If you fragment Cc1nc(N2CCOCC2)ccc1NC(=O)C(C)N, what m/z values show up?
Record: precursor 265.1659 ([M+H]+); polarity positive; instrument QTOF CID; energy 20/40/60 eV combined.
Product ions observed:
**tall (>30%)** 265.1669 220.1452
**medium (5-30%)** 176.1193 174.1034 133.0761 148.0888 194.1296 162.1035
